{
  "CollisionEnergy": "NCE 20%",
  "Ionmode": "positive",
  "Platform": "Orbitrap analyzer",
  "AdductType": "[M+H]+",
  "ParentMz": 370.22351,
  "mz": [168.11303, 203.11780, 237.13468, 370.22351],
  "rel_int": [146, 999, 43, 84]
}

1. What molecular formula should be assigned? C20H27N5O2
2. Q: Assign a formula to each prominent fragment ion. 237.13468 C11H17N4O2+; 203.11780 C12H15N2O+; 168.11303 C8H14N3O+
3. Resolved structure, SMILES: Cc1noc(C2CCCN(C(=O)NCCN3CCc4ccccc4C3)C2)n1
